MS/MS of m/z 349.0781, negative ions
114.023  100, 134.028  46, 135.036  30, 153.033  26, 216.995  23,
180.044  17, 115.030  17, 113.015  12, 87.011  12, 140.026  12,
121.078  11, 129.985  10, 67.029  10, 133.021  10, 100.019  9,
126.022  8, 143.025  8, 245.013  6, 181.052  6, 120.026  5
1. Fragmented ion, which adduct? [M-H]-
2. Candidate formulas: C14H23Cl2F3S (+1.2 ppm), C15H15FN4O3S (+1.4 ppm), C10H10F4N8O2 (-2.6 ppm), C12H21F3O4S2 (+5.8 ppm); 116 CHNOPSFCl formulas within 10 ppm
3. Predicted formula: C15H15FN4O3S
4. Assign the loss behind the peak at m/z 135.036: C8H10N2O3S
5. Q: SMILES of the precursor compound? N#Cc1ccc(F)c(NS(=O)(=O)c2cnn(C3CCOCC3)c2)c1
6. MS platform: Bruker timsTOF Pro 2
7. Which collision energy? 60 eV
8. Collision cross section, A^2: 180.0
